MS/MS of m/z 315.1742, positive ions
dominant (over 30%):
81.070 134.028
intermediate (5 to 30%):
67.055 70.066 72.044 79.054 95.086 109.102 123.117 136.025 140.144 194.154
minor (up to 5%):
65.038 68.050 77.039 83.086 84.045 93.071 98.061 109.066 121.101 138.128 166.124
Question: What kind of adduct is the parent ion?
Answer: [M+H]+
Question: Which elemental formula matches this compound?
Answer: C15H26N2O3S
Question: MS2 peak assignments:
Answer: 194.154 C12H20NO+, 140.144 C9H18N+, 134.028 C4H8NO2S+, 123.117 C9H15+, 109.102 C8H13+, 81.070 C6H9+, 70.066 C4H8N+, 67.055 C5H7+
Question: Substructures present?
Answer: amide, sulfonamide, pyrrolidine
Question: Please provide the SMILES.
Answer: CC1(C)CN(C(=O)CCN2CCCS2(=O)=O)C2CCCC21
Question: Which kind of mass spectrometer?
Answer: Bruker timsTOF Pro 2
Question: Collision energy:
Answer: 60 eV
Question: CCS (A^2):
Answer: 171.1
